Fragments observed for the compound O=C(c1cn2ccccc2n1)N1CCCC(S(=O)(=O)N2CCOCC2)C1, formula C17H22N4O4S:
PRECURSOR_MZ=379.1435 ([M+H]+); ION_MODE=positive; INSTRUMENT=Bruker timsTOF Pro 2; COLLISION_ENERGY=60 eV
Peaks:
TALL: 145.0399 [C8H5N2O+]	117.0451 [C7H5N2+]
MEDIUM: 90.0343 [C6H4N+]
Collision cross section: 184.3
